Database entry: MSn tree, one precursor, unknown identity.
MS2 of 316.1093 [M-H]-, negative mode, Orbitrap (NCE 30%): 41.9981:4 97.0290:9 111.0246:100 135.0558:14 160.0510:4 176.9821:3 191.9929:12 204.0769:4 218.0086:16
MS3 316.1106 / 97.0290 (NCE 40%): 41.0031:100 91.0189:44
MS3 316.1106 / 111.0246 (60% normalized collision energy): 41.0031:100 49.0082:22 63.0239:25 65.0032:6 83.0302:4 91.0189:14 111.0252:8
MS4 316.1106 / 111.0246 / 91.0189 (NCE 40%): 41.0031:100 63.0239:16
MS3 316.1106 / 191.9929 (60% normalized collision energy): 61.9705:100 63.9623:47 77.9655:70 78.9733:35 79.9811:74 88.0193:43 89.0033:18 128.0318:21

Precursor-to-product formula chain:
C16H15FN3O3-, minus C10H11N3O2 gives C6H4FO-, minus FH gives C6H3O-
Predicted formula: C16H16FN3O3
In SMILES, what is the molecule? NC(=O)c1cccc(NC(=O)NCCOc2ccc(F)cc2)c1
